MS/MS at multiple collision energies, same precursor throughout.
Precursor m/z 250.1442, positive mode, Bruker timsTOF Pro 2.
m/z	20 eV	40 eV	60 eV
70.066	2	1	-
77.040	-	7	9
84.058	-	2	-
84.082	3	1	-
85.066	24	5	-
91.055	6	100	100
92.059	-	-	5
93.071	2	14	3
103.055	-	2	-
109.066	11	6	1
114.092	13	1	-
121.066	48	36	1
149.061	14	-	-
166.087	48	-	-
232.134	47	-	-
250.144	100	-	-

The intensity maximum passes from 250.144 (C14H20NO3+) at low energy to 91.055 (C7H7+) at high energy.
ADDUCT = [M+H]+
FRAGMENTS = 232.134 C14H18NO2+; 166.087 C9H12NO2+; 149.061 C9H9O2+; 121.066 C8H9O+; 114.092 C6H12NO+; 109.066 C7H9O+; 93.071 C7H9+; 91.055 C7H7+
FORMULA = C14H19NO3
SMILES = Cc1cccc(OCC(=O)NCC2CCCO2)c1
